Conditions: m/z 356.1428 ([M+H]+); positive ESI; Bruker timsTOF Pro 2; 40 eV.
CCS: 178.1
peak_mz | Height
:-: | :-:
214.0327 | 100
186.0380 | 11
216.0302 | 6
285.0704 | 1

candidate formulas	C19H21N3O2S (+0.2 ppm), C19H18F5N (-1.2 ppm), C19H18FN3O3 (+6.5 ppm), C12H26N3O5PS (+6.9 ppm), C15H17N9S (+7.8 ppm); 69 CHNOPSFCl formulas within 10 ppm
formula	C19H21N3O2S
precursor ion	C19H22N3O2S+
fragments	214.0327 C12H8NOS+; 186.0380 C11H8NS+
smiles	c1cc(C(=O)N(C)CC(=O)N2CCCC2)ccc1Sc1ccccn1
